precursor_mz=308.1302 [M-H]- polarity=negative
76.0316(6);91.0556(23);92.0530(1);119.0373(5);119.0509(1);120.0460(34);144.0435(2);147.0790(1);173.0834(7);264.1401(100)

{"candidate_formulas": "C12H25ClN3O2P (+0.6 ppm), C19H19NO3 (+3.2 ppm), C17H21F2NS (+3.9 ppm), C9H23N7OS2 (-9.9 ppm); 30 CHNOPSFCl formulas within 10 ppm", "formula": "C19H19NO3", "fragments": "264.1401 C18H18NO-; 173.0834 C11H11NO-; 120.0460 C7H6NO-; 91.0556 C7H7-; 76.0316 C6H4-", "rdbe": "11", "smiles": "O=C(O)c1ccc(C(=O)NC(Cc2ccccc2)C2CC2)cc1", "instrument": "Bruker timsTOF Pro 2", "collision_energy": "40 eV", "ccs": "189.8"}
